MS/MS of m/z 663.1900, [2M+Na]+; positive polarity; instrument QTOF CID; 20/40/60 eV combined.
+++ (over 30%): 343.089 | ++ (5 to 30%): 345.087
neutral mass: 320.0995
formula: C16H17FN2O2S
